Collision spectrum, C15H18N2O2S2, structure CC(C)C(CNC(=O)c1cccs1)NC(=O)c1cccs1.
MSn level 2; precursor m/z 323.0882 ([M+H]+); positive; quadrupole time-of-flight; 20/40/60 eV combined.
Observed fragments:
mz: [82.996, 110.007, 110.991, 128.017, 140.017, 195.096, 196.083, 305.078, 323.089]
I: [4, 4, 100, 2, 3, 46, 25, 4, 7]
CCS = 175.4
